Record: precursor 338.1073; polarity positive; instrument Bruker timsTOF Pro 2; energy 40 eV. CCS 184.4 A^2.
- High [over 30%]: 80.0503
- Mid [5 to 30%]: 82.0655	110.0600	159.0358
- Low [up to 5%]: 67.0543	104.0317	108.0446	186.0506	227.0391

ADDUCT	[M+H]+
NEUTRAL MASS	337.0986
PRECURSOR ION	C14H14F2N5O3+
FRAGMENTS	110.0600 C6H8NO+; 108.0446 C6H6NO+; 82.0655 C5H8N+
FORMULA	C14H13F2N5O3
RDBE	10
GROUPS	nitrile
SMILES	N#CC1(c2nc(-c3cnc(OCC(F)F)cn3)no2)CCOCC1
